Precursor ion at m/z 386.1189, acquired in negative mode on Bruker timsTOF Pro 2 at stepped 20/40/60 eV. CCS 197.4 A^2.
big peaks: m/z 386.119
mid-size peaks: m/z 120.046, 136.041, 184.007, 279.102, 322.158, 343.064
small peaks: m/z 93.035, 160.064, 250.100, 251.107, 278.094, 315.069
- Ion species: [M-H]-
- Give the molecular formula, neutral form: C19H21N3O4S
- Please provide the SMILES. CCCN1C(=O)CCc2cc(NS(=O)(=O)c3ccc(C(N)=O)cc3)ccc21
